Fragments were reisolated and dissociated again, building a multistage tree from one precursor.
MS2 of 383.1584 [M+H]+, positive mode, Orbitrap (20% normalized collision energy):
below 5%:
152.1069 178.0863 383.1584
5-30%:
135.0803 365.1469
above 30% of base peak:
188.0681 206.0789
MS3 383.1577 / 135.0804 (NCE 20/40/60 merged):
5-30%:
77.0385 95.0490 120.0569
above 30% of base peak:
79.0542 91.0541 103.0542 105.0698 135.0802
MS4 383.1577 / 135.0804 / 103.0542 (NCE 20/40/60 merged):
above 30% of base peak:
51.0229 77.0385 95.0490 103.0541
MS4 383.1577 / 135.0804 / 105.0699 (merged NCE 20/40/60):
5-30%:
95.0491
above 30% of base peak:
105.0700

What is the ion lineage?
C19H22F3N2O3+, minus C10H11F3N2O2 gives C9H11O+, minus CH4O gives C8H7+
C19H22F3N2O3+, minus C10H11F3N2O2 gives C9H11O+, minus CH2O gives C8H9+
- Formula: C19H21F3N2O3
- Assigned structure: COc1ccc(CCNC(=O)NCC(O)c2ccc(C(F)(F)F)cc2)cc1
